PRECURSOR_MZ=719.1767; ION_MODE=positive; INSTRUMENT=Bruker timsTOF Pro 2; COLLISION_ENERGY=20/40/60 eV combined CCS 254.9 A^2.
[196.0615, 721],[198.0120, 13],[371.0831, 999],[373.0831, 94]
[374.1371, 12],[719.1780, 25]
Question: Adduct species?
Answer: [2M+Na]+
Question: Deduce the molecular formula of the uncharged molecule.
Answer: C20H16N2O2S
Question: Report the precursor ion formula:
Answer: C40H32N4NaO4S2+
